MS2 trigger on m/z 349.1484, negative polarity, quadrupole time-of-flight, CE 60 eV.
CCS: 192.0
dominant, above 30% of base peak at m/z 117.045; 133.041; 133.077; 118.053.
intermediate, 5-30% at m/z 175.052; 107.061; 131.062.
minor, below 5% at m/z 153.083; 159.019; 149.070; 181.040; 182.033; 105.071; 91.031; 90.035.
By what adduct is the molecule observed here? [M-H]-. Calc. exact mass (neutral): 350.1554. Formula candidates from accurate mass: C17H20F2N4O2 (+0.7 ppm), C19H26O4S (+1.4 ppm), C13H27N4O3PS (+4.4 ppm), C12H20F6N4O (+4.4 ppm); 60 CHNOPSFCl formulas within 10 ppm. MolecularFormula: C17H20F2N4O2. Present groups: amide; benzene ring; pyrazole. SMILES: FC(F)c1cn(CC(C)C)nc1C(=O)Nc1cccc(NC(C)=O)c1. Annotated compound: 4-(difluoromethyl)-N-(3-acetamidophenyl)-1-(2-methylpropyl)-1H-pyrazole-3-carboxamide.
